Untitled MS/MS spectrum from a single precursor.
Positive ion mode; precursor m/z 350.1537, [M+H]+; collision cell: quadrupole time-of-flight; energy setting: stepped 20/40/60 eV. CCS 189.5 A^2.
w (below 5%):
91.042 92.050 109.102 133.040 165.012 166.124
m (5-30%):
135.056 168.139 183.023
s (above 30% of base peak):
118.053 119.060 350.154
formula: C17H23N3O3S
smiles: O=S(=O)(c1c[nH]c2ncccc12)N1CCOC2(CCCCCC2)C1
